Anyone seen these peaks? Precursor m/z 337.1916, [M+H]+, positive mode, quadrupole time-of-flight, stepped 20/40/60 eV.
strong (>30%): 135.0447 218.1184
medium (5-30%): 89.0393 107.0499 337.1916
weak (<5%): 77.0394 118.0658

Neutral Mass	336.1838
Precursor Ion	C21H25N2O2+
Fragments	218.1184 C13H16NO2+; 135.0447 C8H7O2+; 107.0499 C7H7O+; 89.0393 C7H5+
Formula	C21H24N2O2
Rdbe	11
Groups	amide, alcohol, aniline nitrogen, benzene ring, pyrrolidine
Smiles	O=C(c1cccc(CO)c1)N1CCCC1CN1CCc2ccccc21
